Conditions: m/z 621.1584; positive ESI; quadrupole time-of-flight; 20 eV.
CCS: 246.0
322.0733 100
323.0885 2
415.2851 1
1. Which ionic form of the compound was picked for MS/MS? [2M+Na]+
2. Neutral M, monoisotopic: 299.0827
3. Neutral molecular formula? C13H17NO5S
4. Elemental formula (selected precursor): C26H34N2NaO10S2+
5. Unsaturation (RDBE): 6
